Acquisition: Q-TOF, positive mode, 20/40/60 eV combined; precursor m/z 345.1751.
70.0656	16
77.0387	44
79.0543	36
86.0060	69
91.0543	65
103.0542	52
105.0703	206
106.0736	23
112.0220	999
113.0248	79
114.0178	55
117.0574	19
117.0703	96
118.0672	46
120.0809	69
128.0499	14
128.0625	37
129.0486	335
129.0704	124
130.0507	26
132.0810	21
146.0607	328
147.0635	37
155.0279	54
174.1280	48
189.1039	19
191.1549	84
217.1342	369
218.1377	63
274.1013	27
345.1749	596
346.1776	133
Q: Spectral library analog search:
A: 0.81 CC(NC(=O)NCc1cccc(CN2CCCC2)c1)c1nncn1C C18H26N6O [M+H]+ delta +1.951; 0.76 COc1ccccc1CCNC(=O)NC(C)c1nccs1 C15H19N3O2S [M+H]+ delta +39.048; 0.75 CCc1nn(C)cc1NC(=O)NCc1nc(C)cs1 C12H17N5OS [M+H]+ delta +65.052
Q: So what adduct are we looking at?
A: [M+H]+
Q: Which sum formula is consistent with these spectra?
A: C18H24N4OS
Q: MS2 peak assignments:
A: 217.1342 C13H17N2O+, 146.0607 C9H8NO+, 129.0486 C5H9N2S+, 112.0220 C5H6NS+, 105.0703 C8H9+
Q: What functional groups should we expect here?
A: tertiary amine, urea, benzene ring, pyrrolidine, thiazole
Q: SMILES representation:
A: CC(NC(=O)NCc1cccc(CN2CCCC2)c1)c1nccs1
